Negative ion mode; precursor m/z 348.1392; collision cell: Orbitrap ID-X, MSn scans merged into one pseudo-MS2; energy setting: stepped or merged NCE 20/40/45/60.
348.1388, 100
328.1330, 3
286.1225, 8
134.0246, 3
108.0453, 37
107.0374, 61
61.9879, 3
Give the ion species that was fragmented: [M-H]-
Candidate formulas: C9H25ClFN7O2S (+0.5 ppm), C13H26ClF2NO5 (-0.8 ppm), C22H20FNO2 (-3.8 ppm); 31 CHNOPSFCl formulas within 5 ppm
Which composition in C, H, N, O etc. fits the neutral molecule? C22H20FNO2
Fragment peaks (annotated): 328.1330 C22H18NO2-, 134.0246 C7H4NO2-, 108.0453 C6H6NO-, 107.0374 C6H5NO-
Chemotaxonomic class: Biphenyls and derivatives
Substance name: CMPD1
Connectivity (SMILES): O=C(CCCc1ccc(-c2ccccc2F)cc1)Nc1ccc(O)cc1
